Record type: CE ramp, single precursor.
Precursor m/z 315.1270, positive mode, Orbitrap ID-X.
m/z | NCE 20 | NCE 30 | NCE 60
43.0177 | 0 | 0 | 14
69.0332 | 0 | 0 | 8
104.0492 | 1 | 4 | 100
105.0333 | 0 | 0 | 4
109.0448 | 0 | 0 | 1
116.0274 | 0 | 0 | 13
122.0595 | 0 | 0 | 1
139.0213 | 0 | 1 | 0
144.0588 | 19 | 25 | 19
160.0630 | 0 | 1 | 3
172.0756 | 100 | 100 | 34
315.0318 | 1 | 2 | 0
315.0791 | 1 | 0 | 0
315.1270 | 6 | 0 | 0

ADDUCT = [M+H]+
FRAGMENTS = 172.0756 C11H10NO+, 144.0588 C5H10N3S+, 116.0274 C3H6N3S+
FORMULA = C16H18N4OS
SMILES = CCn1c(C)nnc1SCc1nc(-c2ccccc2)oc1C
